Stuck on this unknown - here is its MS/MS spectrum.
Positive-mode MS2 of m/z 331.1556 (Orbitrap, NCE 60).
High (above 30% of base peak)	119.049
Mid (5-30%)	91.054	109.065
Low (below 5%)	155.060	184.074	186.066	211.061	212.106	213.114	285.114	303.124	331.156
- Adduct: [M+H]+
- Elemental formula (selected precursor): C20H19N4O+
- From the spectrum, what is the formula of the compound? C20H18N4O
- What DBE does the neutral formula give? 14
- Compound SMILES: CCn1nc(NC(=O)c2ccc(C)cc2)c2cc3ccccc3nc21
